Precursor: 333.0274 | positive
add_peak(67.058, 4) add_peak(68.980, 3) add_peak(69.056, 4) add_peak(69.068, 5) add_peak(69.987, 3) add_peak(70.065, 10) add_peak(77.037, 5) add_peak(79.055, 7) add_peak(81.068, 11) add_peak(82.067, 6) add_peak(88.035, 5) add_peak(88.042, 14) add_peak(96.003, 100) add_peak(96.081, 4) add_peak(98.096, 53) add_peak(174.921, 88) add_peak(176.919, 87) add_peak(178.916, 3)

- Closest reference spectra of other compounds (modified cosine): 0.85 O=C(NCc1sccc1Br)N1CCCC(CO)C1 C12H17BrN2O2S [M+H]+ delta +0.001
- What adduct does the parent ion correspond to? [M+H]+
- What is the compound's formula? C12H17BrN2O2S
- Structure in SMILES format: C1CC(O)CCCN1C(=O)NCc1ccc(Br)s1
- Instrument: Bruker timsTOF Pro 2
- Which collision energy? 60 eV
- Collision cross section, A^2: 165.6
